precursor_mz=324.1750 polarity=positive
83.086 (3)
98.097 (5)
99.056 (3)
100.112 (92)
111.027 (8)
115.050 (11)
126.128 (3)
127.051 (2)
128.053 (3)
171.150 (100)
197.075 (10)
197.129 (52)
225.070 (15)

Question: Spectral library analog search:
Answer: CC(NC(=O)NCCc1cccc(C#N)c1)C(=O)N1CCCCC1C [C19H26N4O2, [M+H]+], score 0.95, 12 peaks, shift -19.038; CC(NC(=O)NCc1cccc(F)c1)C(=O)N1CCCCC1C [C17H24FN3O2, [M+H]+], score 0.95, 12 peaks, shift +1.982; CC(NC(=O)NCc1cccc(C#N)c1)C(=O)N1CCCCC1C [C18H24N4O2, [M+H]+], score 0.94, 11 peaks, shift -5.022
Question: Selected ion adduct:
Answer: [M+H]+
Question: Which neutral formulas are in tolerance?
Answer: C14H19F2N7 (+2.2 ppm), C15H30ClNO2S (-2.6 ppm), C16H25N3O2S (+3.0 ppm), C8H21F4N7O2 (-4.8 ppm), C18H23F2NO2 (-6.1 ppm); 28 CHNOPSFCl formulas within 10 ppm
Question: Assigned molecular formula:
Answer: C16H25N3O2S
Question: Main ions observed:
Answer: 225.070 C10H13N2O2S+; 197.129 C10H17N2O2+; 197.075 C9H13N2OS+; 171.150 C9H19N2O+; 115.050 C4H7N2O2+; 111.027 C6H7S+; 100.112 C6H14N+; 98.097 C6H12N+
Question: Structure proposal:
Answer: C(CNC(=O)NC(C)C(=O)N1CCCCC1C)c1cccs1
Question: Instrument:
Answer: Bruker timsTOF Pro 2
Question: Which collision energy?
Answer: 20/40/60 eV combined
Question: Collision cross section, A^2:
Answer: 254.1
